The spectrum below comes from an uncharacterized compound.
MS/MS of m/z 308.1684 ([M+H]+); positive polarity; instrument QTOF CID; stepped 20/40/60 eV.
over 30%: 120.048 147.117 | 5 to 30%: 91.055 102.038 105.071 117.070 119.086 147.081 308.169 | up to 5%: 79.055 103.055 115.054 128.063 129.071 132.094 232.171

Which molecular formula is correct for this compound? C17H25NO2S
Resolved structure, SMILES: CC(C)c1ccc(C(C)CC(=O)N2CCS(=O)CC2)cc1
